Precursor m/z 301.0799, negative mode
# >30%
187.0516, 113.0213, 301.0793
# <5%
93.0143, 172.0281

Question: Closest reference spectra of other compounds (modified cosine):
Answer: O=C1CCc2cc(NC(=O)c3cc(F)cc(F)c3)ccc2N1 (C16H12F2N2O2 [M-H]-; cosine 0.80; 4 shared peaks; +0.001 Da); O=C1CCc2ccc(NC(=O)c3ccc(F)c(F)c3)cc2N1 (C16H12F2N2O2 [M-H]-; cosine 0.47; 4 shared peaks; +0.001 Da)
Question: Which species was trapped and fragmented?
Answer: [M-H]-
Question: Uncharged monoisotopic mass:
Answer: 302.0867
Question: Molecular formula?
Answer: C16H12F2N2O2
Question: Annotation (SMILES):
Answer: CN1C(=O)Cc2cc(NC(=O)c3cc(F)ccc3F)ccc21
Question: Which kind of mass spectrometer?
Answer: Bruker timsTOF Pro 2
Question: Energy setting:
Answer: 20 eV
Question: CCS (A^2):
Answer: 170.9
